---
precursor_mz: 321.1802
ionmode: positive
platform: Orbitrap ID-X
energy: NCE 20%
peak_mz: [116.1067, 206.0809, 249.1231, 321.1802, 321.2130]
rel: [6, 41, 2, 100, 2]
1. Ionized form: [M+H]+
2. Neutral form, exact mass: 320.1736
3. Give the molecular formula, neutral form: C17H24N2O4
4. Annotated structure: CC1CCOCCN1C(=O)c1coc2c1C(=O)NCC(C)(C)C2
